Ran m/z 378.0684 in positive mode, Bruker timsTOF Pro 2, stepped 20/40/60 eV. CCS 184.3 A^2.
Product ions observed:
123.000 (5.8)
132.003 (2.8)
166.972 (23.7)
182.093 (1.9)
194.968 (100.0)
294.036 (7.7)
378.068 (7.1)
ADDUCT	[M+H]+
FORMULA	C17H16ClN3O3S
SMILES	COC1CC(c2nnc(C)o2)N(C(=O)c2sc3ccccc3c2Cl)C1
